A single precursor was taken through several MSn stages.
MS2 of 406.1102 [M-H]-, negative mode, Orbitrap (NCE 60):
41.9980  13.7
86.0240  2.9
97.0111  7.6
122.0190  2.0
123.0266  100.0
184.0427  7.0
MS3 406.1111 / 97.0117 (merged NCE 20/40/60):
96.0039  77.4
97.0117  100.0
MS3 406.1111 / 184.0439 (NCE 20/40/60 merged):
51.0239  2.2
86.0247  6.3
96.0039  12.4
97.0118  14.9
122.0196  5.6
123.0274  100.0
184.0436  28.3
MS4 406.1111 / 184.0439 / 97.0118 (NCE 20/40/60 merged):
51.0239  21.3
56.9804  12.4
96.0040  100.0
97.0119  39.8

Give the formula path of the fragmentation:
C23H20NO4S-, minus C18H15NO4 gives C5H5S-
C23H20NO4S-, minus C15H10O2 gives C8H10NO2S-, minus C3H5NO2 gives C5H5S-
Best-fit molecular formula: C23H21NO4S
Translate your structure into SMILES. O=C(O)CC(Cc1cccs1)NC(=O)OCC1c2ccccc2-c2ccccc21
